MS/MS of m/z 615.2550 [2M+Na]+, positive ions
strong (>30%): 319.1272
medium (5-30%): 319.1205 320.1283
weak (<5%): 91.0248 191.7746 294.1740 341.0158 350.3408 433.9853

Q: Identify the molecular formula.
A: C15H18F2N2O2
Q: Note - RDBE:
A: 7
Q: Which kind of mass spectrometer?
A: Bruker timsTOF Pro 2
Q: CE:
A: 20 eV
Q: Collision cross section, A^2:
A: 234.2
